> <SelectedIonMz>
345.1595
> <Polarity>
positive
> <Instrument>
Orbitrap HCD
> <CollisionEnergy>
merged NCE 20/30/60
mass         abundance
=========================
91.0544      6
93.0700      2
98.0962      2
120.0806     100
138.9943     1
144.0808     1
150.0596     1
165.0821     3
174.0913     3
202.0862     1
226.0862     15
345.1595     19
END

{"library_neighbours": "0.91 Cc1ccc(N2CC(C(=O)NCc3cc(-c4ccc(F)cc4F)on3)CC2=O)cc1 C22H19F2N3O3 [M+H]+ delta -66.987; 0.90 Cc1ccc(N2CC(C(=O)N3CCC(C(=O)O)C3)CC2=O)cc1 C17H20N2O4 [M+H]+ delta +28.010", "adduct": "[M+H]+", "candidate_formulas": "C22H20N2O2 (-0.7 ppm), C12H26FN2O6P (+2.8 ppm), C17H23F3N2S (-3.4 ppm); 31 CHNOPSFCl formulas within 5 ppm", "formula": "C22H20N2O2", "name": "1-(2-methylphenyl)-N-(2-naphthyl)-5-oxo-3-pyrrolidinecarboxamide", "smiles": "Cc1ccccc1N1CC(C(=O)Nc2ccc3ccccc3c2)CC1=O"}
